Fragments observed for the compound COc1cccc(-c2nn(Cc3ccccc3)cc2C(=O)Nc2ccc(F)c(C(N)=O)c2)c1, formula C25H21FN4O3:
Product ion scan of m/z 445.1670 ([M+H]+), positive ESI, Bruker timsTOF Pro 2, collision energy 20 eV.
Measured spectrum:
  91.055 [7]
  201.067 [11]
  265.135 [6]
  291.113 [100] "C18H15N2O2+"
  428.143 [10] "C25H19FN3O3+"
  445.167 [38] "C25H22FN4O3+"
Ion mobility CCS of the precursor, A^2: 199.6
